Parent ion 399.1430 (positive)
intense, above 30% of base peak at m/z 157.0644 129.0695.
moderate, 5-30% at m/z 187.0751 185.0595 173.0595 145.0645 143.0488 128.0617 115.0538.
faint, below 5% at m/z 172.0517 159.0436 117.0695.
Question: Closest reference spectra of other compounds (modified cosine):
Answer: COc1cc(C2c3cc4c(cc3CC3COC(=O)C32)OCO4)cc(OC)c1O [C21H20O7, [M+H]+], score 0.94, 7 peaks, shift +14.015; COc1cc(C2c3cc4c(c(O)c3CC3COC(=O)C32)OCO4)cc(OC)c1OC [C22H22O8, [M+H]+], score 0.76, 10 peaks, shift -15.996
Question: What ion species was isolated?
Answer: [M+H]+
Question: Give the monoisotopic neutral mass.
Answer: 398.1366
Question: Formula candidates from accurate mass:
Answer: C12H20F2N6O7 (-1.1 ppm), C22H22O7 (-2.1 ppm), C18H18F4N4O2 (-2.2 ppm), C14H24ClFN4O6 (-2.8 ppm), C20H22ClF3N2O (-3.9 ppm); 82 CHNOPSFCl formulas within 5 ppm
Question: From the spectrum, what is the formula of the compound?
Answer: C22H22O7
Question: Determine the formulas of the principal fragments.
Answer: 173.0595 C11H9O2+, 157.0644 C11H9O+, 129.0695 C10H9+
Question: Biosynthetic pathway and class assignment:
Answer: Shikimates and Phenylpropanoids / Lignans / Arylnaphthalene and aryltetralin lignans
Question: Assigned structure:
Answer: COc1cc(C2c3cc4c(cc3CC3COC(=O)C32)OCO4)cc(OC)c1OC
Question: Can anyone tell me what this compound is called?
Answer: Deoxypodophyllotoxin
Question: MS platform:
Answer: Orbitrap ID-X
Question: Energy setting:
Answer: 60% (normalized)
